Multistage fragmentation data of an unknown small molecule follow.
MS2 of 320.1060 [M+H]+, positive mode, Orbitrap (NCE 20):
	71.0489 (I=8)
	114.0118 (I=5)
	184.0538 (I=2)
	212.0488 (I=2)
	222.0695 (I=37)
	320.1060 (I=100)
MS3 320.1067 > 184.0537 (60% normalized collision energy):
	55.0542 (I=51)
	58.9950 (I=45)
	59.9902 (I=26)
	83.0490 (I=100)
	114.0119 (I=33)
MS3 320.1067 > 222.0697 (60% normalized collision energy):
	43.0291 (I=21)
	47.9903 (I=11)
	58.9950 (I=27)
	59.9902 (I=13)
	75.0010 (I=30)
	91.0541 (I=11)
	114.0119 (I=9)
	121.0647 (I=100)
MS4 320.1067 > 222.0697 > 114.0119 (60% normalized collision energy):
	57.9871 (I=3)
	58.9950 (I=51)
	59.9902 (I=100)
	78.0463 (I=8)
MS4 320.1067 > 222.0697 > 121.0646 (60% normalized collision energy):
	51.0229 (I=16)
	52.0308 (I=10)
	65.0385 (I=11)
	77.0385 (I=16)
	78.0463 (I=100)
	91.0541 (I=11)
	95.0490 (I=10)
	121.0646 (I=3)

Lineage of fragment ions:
C15H18N3O3S+ -(C8H8O2)-> C7H10N3OS+
C15H18N3O3S+ -(C5H6O2)-> C10H12N3OS+ -(C7H8O)-> C3H4N3S+
C15H18N3O3S+ -(C5H6O2)-> C10H12N3OS+ -(C2H3N3S)-> C8H9O+
Candidate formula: C15H17N3O3S. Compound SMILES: COc1ccc(Cc2nnc(NC(=O)C3CCCO3)s2)cc1.
